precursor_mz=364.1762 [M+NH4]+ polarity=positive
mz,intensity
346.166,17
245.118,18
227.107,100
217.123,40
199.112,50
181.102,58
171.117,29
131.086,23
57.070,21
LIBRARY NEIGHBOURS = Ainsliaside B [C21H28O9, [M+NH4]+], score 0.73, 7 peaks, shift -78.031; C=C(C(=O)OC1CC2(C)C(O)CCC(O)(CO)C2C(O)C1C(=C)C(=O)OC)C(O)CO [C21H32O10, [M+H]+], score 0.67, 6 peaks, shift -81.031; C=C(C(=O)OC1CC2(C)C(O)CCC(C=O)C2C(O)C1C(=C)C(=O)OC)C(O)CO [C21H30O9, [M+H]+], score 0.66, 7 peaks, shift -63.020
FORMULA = C19H22O6
FRAGMENTS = 245.118 C15H17O3+; 227.107 C15H15O2+; 217.123 C14H17O2+; 199.112 C14H15O+; 181.102 C14H13+; 171.117 C13H15+; 131.086 C10H11+; 57.070 C4H9+
CLASS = Lipids and lipid-like molecules > Prenol lipids > Terpene lactones
NP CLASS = Terpenoids / Sesquiterpenoids
SMILES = C1C(O)C(=C)C2C1C(=C)CC(OC(=O)C(=C)CO)C1C(=C)C(=O)OC12
NAME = Cynaropicrin
INSTRUMENT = Orbitrap ID-X
COLLISION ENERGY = NCE 20
